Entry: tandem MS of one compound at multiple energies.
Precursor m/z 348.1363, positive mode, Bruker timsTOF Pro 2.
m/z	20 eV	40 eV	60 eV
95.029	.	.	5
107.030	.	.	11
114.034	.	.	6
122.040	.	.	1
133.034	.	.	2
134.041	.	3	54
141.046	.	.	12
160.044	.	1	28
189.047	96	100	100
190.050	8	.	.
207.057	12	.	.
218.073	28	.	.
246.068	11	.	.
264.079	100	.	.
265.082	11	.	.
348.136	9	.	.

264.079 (C12H11FN3O3+) dominates at low energy and 189.047 (C10H6FN2O+) at high energy.
- The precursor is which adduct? [M+H]+
- Assign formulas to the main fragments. 264.079 C12H11FN3O3+; 246.068 C12H9FN3O2+; 218.073 C11H9FN3O+; 189.047 C10H6FN2O+; 160.044 C9H5FN2+
- Based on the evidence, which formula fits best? C17H18FN3O4
- Structure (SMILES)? O=C(O)CN(C(=O)c1ccn(-c2cccc(F)c2)n1)C1CCOCC1
